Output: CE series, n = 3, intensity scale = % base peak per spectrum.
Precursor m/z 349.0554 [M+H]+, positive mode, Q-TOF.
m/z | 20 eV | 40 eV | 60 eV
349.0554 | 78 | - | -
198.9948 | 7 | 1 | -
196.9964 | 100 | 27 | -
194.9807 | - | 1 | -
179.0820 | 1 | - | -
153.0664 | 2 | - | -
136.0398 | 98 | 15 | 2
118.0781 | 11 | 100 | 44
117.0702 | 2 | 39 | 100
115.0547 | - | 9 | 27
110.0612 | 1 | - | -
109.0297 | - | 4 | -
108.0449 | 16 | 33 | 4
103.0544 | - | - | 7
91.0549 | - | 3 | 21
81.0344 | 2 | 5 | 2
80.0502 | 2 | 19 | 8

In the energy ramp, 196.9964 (C9H10Br+) starts as the base peak and 117.0702 (C9H9+) ends as it.
- Give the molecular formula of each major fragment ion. 196.9964 C9H10Br+, 136.0398 C7H6NO2+, 118.0781 C9H10+, 117.0702 C9H9+, 115.0547 C9H7+, 108.0449 C6H6NO+, 91.0549 C7H7+, 80.0502 C5H6N+
- State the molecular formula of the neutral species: C16H17BrN2O2
- Enter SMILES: Cc1c(Br)cccc1CCNC(=O)c1ocnc1C1CC1
